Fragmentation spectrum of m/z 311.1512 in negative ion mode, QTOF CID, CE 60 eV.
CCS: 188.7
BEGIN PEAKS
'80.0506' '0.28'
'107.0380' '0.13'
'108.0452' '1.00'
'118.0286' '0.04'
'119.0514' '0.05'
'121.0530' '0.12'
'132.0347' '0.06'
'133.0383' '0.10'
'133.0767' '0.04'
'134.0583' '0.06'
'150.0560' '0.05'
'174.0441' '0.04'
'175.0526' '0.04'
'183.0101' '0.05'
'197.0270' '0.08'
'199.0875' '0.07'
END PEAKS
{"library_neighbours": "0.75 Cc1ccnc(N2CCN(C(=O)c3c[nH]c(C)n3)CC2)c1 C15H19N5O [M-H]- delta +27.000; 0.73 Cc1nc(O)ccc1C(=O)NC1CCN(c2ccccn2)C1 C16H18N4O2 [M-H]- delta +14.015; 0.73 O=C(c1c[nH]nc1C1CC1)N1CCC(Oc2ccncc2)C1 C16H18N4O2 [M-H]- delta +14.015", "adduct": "[M-H]-", "neutral_mass": "312.1586", "candidate_formulas": "C17H20N4O2 (-0.5 ppm), C16H24O6 (+3.8 ppm), C14H21FN4O3 (-4.1 ppm), C14H26F2O3S (+4.5 ppm), C16H25ClN2O2 (-6.3 ppm); 30 CHNOPSFCl formulas within 10 ppm", "formula": "C17H20N4O2", "fragments": "150.0560 C8H8NO2-; 132.0347 C7H4N2O-; 118.0286 C7H4NO-; 108.0452 C6H6NO-; 80.0506 C5H6N-", "groups": "amide; pyridine; piperazine", "smiles": "c1(C(=O)N2CCN(c3cc(C)ccn3)CC2)cc(C)nc(O)c1"}
